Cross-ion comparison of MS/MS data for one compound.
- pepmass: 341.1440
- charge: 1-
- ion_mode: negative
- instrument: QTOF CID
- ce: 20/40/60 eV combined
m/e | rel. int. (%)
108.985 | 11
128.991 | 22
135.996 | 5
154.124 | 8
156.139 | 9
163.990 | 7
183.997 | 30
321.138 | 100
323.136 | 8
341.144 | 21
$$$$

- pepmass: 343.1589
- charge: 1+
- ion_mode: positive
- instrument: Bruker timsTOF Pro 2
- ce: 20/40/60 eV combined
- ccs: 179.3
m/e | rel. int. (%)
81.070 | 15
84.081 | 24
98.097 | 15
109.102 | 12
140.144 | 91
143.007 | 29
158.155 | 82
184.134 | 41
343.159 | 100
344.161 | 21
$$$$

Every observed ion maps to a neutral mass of 342.1513 from 341.1440 as [M-H]-; 342.1516 from 343.1589 as [M+H]+.
{"formula": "C17H24ClFN2O2", "fragments": "from the [M-H]- precursor, 321.138 C17H22ClN2O2-; 183.997 C8H4ClFNO-; 156.139 C9H18NO-; 128.991 C6H3ClF-; 108.985 C6H2Cl-", "name": "N-[(4-chloro-2-fluorophenyl)methyl]-3-(hydroxymethyl)-3-(propan-2-yl)piperidine-1-carboxamide", "smiles": "CC(C)C1(CO)CCCN(C(=O)NCc2ccc(Cl)cc2F)C1"}
